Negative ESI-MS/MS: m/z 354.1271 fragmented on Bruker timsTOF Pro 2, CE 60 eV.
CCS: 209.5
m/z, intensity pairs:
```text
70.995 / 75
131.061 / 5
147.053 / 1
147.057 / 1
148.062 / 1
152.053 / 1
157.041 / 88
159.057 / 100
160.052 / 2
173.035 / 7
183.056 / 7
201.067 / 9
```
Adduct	[M-H]-
Formula	C19H21N3O2S
Smiles	Cc1nc(CC2CC2)sc1C(=O)Nc1ccc2c(c1)CCCC(=O)N2
